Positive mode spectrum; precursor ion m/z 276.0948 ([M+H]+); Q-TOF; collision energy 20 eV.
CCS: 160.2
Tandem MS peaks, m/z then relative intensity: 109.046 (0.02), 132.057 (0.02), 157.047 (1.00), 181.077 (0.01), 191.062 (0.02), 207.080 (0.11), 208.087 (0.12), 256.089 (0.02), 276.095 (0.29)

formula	C14H11F2N3O
smiles	N#Cc1ccnc(NCc2cccc(OC(F)F)c2)c1
